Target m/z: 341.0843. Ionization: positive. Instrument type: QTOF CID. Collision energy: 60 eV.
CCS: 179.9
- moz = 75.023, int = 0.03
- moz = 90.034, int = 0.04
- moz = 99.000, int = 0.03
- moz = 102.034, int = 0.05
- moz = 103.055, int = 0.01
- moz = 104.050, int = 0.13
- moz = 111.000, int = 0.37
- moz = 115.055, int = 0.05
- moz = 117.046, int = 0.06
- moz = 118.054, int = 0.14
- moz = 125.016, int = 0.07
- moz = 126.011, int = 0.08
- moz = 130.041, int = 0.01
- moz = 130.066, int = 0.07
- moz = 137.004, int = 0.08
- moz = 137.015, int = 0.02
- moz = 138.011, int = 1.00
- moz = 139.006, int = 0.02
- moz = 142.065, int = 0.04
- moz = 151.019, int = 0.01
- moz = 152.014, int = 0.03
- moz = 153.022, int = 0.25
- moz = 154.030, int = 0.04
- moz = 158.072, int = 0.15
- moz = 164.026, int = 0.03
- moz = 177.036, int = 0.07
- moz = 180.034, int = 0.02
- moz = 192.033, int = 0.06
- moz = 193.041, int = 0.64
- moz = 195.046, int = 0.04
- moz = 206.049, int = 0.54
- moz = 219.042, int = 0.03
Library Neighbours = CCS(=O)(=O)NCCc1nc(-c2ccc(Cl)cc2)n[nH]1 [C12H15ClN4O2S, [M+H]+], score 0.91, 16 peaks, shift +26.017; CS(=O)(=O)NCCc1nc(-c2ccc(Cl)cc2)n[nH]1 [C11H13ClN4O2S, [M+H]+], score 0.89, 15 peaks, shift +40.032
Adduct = [M+H]+
Candidate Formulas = C12H16N6O2S2 (-1.7 ppm), C14H17ClN4O2S (+2.8 ppm), C20H17FS2 (+4.3 ppm), C16H18Cl2N2O2 (+7.3 ppm); 106 CHNOPSFCl formulas within 10 ppm
Formula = C14H17ClN4O2S
Diagnostic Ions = 125.016 = chlorobenzyl
Smiles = C=CCCS(=O)(=O)NCCc1nc(-c2ccc(Cl)cc2)n[nH]1
